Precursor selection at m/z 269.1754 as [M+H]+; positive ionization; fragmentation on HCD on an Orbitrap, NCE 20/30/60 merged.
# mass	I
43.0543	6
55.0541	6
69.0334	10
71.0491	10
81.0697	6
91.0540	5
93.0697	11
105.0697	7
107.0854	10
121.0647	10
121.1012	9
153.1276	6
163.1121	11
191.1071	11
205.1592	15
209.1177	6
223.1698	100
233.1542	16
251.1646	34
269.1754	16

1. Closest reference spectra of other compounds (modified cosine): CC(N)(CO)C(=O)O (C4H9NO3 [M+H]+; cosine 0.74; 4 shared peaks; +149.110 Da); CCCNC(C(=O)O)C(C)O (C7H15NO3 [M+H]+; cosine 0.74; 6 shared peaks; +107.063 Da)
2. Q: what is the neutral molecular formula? C15H24O4
3. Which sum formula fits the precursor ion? C15H25O4+
4. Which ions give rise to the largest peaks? 251.1646 C15H23O3+; 233.1542 C15H21O2+; 223.1698 C14H23O2+; 205.1592 C14H21O+; 163.1121 C11H15O+
5. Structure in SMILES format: CC(C)C(=O)C1(C(C)CC(=O)O)CCC(C)C(=O)C1
6. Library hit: Acoric acid
7. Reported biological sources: Solanum lycopersicum
